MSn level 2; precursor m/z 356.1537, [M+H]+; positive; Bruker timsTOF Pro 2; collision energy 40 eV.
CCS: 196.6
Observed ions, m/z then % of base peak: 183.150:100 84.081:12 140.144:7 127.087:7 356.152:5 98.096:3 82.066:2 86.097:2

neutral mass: 355.1463
fragments: 183.150 C10H19N2O+, 140.144 C9H18N+, 127.087 C6H11N2O+, 84.081 C5H10N+
formula: C17H23ClFN3O2
smiles: CCCCN1CCC(NC(=O)C(=O)Nc2ccc(Cl)cc2F)CC1
